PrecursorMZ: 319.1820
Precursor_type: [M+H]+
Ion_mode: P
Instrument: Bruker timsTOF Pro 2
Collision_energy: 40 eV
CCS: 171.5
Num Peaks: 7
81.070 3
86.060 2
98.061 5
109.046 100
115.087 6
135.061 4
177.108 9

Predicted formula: C18H23FN2O2. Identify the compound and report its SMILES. NC(=O)C1CCN(C(=O)C2(c3ccc(F)cc3)CCCCC2)C1.
